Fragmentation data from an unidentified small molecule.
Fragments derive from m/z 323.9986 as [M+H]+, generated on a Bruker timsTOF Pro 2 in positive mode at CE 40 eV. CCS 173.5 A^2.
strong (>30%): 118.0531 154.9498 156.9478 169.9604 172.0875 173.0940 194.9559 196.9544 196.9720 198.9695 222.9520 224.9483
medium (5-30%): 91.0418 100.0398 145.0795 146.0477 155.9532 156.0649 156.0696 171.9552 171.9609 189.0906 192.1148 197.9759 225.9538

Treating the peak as [M+H]+ leaves a neutral of 323.9986 - 1.0073 = 322.9913 Da.
The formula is C12H10BrN3O3 (+2.4 ppm, RDBE 9).
Diagnostic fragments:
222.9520 C8H4BrN2O+, loss of C4H7NO2
196.9720 C7H6BrN2+, loss of C5H5NO3
194.9559 C7H4BrN2+, loss of C5H7NO3
173.0940 C10H11N3+, loss of C2BrO3
172.0875 C10H10N3+, loss of C2HBrO3
154.9498 C6H4Br+, loss of C6H7N3O3
118.0531 C7H6N2+, loss of C5H5BrNO3
Substructure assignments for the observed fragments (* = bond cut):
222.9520 *c1nc(-c2ccc(Br)cc2)no1
154.9498 *c1ccc(Br)cc1
Best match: 4-[3-(4-bromophenyl)-1,2,4-oxadiazol-5-yl]-5-methyl-1,3-oxazolidin-2-one (C12H10BrN3O3), SMILES CC1OC(=O)NC1c1nc(-c2ccc(Br)cc2)no1
